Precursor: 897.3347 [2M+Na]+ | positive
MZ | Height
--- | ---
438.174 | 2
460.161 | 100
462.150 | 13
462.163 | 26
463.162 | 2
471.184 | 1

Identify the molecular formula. C21H28ClN3O5. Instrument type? Bruker timsTOF Pro 2. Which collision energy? 20 eV.
